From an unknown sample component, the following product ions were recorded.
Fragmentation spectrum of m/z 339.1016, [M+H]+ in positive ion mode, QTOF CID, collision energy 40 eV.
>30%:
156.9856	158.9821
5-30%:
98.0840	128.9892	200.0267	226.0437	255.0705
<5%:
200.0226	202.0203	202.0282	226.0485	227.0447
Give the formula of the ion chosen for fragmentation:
C15H17ClFN4O2+
Assigned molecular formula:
C15H16ClFN4O2
RDB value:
9
2D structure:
C1CN(C(=O)c2ccc(Cl)c(F)c2)CCN1Cc1noc(C)n1
